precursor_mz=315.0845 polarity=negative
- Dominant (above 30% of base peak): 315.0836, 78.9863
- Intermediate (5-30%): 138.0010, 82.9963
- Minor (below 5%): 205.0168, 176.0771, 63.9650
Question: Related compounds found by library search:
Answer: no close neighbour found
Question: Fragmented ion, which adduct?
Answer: [M-H]-
Question: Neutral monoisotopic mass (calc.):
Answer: 316.0915
Question: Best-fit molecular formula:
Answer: C13H20N2O3S2
Question: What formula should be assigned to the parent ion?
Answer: C13H19N2O3S2-
Question: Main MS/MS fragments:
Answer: 138.0010 C6H4NOS-, 82.9963 C4H3S-, 78.9863 CH3O2S-
Question: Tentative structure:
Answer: c1(CNC(=O)N2CCCC(S(C)(=O)=O)CC2)cccs1
Question: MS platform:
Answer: Bruker timsTOF Pro 2
Question: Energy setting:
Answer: 20 eV
Question: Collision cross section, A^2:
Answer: 168.6
